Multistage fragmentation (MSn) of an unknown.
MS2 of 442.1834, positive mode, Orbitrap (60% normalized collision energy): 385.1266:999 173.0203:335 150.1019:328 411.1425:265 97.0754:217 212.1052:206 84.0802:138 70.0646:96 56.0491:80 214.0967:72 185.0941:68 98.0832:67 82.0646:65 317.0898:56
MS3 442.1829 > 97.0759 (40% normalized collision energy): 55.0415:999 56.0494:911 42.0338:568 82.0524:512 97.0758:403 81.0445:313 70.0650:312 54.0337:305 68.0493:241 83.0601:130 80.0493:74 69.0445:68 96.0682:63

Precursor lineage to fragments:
C23H23F3N5O+ -(C18H14F3N3O)-> C5H9N2+
adduct: [M+H]+
formula: C23H22F3N5O
smiles: CN1CCN(c2ccc(-c3cccc(NC(=O)c4ccc(C(F)(F)F)cc4)c3)nn2)CC1
